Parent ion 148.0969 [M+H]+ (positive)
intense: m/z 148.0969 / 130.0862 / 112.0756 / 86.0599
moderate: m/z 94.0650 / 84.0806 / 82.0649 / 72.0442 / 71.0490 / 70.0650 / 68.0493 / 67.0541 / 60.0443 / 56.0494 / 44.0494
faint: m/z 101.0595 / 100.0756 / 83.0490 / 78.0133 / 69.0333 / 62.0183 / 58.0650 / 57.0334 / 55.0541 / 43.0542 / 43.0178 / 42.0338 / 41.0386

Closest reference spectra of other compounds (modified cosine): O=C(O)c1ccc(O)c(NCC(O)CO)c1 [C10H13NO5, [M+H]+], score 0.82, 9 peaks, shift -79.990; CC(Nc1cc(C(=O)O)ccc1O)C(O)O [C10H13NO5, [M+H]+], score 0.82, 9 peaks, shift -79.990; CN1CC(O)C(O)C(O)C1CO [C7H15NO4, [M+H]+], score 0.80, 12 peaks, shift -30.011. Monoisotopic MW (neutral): 147.0895. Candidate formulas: C6H13NO3 (+0.5 ppm). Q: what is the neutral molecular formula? C6H13NO3. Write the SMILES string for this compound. OCC1NCCC(O)C1O. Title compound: Fagomine. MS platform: Orbitrap ID-X. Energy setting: 30% (normalized).
